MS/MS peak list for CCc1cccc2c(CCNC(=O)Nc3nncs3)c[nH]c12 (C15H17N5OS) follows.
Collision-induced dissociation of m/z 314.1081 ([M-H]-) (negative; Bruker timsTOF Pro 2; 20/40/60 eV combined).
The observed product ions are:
mz Height
99.998 438
187.124 1000
213.103 86
255.125 77
314.108 86
